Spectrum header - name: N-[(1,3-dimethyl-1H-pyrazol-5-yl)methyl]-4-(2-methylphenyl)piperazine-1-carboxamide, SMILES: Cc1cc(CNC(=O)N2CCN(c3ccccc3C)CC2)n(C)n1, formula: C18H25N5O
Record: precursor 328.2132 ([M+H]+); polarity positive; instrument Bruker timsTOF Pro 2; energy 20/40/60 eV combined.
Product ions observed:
Strong [>30%]: 109.0771, 152.0831, 177.1401. Medium [5-30%]: 97.0769, 134.0977, 203.1192, 328.2141. Weak [<5%]: 95.0612, 118.0661, 119.0737, 132.0819.
CCS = 189.9
